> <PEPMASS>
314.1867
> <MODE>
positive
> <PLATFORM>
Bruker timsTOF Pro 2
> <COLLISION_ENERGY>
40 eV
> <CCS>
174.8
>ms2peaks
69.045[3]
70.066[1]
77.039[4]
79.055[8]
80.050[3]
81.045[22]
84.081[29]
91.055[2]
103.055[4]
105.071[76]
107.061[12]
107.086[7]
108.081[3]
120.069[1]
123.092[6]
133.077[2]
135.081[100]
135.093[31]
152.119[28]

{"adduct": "[M+H]+", "formula": "C18H23N3O2", "fragments": "152.119 C8H14N3+, 135.093 C8H11N2+, 135.081 C9H11O+, 105.071 C8H9+, 84.081 C5H10N+", "smiles": "COc1ccc(C)cc1CC(=O)N1CCCCC1c1cn[nH]c1", "name": "2-(2-methoxy-5-methylphenyl)-1-[2-(1H-pyrazol-4-yl)piperidin-1-yl]ethan-1-one"}
